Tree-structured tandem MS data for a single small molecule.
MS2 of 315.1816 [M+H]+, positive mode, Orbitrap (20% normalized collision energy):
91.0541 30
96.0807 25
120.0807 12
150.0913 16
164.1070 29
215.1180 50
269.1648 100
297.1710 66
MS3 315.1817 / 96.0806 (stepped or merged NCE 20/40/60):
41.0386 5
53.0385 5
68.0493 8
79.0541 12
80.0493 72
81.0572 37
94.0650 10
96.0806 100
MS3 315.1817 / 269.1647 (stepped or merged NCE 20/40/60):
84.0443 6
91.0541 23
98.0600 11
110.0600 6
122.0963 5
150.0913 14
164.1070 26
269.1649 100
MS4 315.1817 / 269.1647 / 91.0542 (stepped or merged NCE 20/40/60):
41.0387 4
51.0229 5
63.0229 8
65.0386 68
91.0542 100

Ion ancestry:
C17H23N4O2+, minus C11H13N3O2 gives C6H10N+
C17H23N4O2+, minus H2N2O gives C17H21N2O+, minus C10H14N2O gives C7H7+
Which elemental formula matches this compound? C17H22N4O2. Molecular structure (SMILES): CC(C)(O)c1cn(CC2CC(=O)N(Cc3ccccc3)C2)nn1.
